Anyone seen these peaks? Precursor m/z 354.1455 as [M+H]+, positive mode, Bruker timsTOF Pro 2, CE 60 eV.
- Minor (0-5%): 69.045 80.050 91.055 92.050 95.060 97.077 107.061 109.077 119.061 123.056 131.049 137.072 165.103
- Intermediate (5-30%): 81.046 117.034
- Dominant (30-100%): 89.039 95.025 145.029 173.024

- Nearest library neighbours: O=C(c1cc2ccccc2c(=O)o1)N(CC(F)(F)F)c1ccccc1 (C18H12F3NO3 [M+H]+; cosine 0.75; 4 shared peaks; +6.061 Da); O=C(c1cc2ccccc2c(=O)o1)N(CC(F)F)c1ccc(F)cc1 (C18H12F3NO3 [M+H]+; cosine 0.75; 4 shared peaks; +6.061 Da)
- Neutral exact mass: 353.1376
- What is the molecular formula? C19H19N3O4
- Fragmentation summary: 173.024 C10H5O3+; 145.029 C9H5O2+; 117.034 C8H5O+; 95.025 C4H3N2O+; 81.046 C4H5N2+
- Annotated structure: CCn1nccc1C1OCCC1NC(=O)c1coc(=O)c2ccccc12
